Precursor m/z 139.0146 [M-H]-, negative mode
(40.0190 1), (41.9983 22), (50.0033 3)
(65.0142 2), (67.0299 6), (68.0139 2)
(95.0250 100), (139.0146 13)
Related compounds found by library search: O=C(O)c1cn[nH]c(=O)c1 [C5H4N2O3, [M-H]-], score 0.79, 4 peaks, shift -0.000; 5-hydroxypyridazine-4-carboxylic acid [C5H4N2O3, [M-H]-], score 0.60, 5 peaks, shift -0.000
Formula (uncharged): C5H4N2O3
Major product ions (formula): 95.0250 C4H3N2O-; 67.0299 C3H3N2-; 41.9983 CNO-
Indicative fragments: 41.9983 = cyanate
Which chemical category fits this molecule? Diazines / Pyrazines
SMILES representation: O=C(O)c1c[nH]c(=O)cn1
Which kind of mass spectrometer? Orbitrap ID-X, MSn scans merged into one pseudo-MS2
Collision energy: NCE 20/30/40/60 merged
